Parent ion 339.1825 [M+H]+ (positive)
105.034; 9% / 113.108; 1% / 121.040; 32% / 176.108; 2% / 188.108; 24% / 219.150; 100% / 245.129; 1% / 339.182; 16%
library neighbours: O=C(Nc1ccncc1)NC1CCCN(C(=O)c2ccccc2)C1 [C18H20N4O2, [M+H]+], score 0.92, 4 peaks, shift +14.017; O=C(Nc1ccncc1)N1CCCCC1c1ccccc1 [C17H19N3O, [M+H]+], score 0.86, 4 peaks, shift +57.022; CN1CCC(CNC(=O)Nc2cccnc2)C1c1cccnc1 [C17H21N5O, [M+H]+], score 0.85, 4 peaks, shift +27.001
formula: C19H22N4O2
fragments: 219.150 C13H19N2O+, 188.108 C12H14NO+, 121.040 C6H5N2O+, 105.034 C7H5O+
name: 3-(1-benzoylpiperidin-4-yl)-3-methyl-1-(pyridin-3-yl)urea
smiles: c1ccccc1C(=O)N1CCC(N(C)C(=O)Nc2cccnc2)CC1
instrument: Bruker timsTOF Pro 2
collision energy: 20 eV
ccs: 182.9
